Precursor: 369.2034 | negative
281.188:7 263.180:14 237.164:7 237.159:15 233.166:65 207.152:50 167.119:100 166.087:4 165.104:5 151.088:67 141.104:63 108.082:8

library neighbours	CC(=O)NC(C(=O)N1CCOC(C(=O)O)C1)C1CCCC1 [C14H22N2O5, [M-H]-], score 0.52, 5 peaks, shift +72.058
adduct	[M+HCOO]-
formula	C17H28N2O4
smiles	CC(=O)NC1(C(=O)NC2CC(O)C23CCOCC3)CCCCC1
name	1-acetamido-N-[(1R,3R)-3-hydroxy-7-oxaspiro[3.5]nonan-1-yl]cyclohexane-1-carboxamide
instrument	Bruker timsTOF Pro 2
collision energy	60 eV
ccs	184.8
